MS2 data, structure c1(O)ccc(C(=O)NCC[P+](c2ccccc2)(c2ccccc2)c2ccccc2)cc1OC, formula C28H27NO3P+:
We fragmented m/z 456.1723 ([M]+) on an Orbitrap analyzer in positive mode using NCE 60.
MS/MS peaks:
strong (>30%): 289.1148 [C20H18P+]
medium (5-30%): 151.0392 [C8H7O3+] 179.0581 [C9H9NO3+] 194.0816 [C10H12NO3+]
